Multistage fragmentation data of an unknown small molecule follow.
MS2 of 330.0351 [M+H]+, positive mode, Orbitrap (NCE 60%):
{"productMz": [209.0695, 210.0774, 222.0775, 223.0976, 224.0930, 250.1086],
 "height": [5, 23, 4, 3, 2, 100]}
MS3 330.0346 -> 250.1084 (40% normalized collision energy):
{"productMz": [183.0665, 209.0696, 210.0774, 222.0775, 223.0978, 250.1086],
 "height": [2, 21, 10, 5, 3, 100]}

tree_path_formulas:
C14H13BrN5+ -(BrH)-> C14H12N5+
Formula: C14H12BrN5
Smiles: Brc1ccccc1Nc1ncnc2c1ncn2C1CC1
Name: N-(2-bromophenyl)-9-cyclopropyl-9H-purin-6-amine
